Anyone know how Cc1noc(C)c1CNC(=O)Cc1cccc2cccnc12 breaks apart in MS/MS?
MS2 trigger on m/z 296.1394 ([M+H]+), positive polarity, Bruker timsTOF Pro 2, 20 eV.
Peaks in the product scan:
- BIG PEAKS (over 30%): 170.061 [C11H8NO+]
- MID-SIZE PEAKS (5 to 30%): 110.061 [C6H8NO+]	142.066 [C10H8N+]	296.140 [C17H18N3O2+]
- SMALL PEAKS (up to 5%): 187.088 [C11H11N2O+]
